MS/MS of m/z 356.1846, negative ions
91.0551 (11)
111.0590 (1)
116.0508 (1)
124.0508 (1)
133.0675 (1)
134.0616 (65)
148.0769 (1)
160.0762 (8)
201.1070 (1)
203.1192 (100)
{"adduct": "[M-H]-", "formula": "C17H23N7O2", "fragments": "203.1192 C12H15N2O-, 134.0616 C8H8NO-, 91.0551 C7H7-", "groups": "amide; urea; benzene ring; piperazine", "smiles": "Cc1ccc(C(=O)N2CCN(C(=O)NC(C)c3nnnn3C)CC2)cc1", "instrument": "Bruker timsTOF Pro 2", "collision_energy": "40 eV", "ccs": "194.8"}
